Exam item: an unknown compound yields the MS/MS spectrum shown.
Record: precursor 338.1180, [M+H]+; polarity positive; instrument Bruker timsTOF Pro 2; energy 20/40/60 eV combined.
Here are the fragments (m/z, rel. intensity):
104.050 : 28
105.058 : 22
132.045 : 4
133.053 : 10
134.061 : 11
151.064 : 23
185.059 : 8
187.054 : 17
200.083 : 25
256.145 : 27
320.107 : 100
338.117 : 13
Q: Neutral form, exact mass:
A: 337.1096
Q: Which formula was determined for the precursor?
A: C15H20N3O4S+
Q: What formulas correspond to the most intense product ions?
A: 320.107 C15H18N3O3S+; 151.064 C8H9NO2+; 134.061 C8H8NO+; 105.058 C7H7N+; 104.050 C7H6N+
Q: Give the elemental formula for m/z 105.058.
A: C7H7N+
Q: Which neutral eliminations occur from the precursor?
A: H2O (water) to 320.107
Q: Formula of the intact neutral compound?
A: C15H19N3O4S
Q: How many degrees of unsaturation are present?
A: 8
Q: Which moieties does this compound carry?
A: carboxylic acid; aniline nitrogen; sulfonamide; benzene ring; imidazole
Q: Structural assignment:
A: CC(C)Cn1cnc(S(=O)(=O)N(C)c2ccccc2C(=O)O)c1
Q: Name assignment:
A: 2-[N-methyl-1-(2-methylpropyl)-1H-imidazole-4-sulfonamido]benzoic acid
